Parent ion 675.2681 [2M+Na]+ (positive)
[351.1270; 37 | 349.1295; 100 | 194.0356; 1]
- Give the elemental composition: C16H23ClN2O3
- Identify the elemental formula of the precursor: C32H46Cl2N4NaO6+
- MS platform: Bruker timsTOF Pro 2
- Energy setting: 60 eV
- CCS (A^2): 249.7
